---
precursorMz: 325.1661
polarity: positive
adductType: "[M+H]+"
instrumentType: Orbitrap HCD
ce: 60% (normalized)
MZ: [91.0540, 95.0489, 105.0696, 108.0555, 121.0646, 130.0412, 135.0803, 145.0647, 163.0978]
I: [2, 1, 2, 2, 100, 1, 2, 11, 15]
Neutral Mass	324.1586
Formula	C18H20N4O2
Diagnostic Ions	121.0646 = methoxybenzyl
Smiles	CCc1nc2c(NC(=O)CCc3ccc(OC)cc3)cccn2n1
Name	N-{2-ETHYL-[1,2,4]TRIAZOLO[1,5-A]PYRIDIN-8-YL}-3-(4-METHOXYPHENYL)PROPANAMIDE
